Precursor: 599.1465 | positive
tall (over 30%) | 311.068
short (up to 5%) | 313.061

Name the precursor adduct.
[2M+Na]+
So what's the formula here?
C11H16N2O5S
Instrument:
Bruker timsTOF Pro 2
Energy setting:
40 eV
CCS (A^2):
239.9
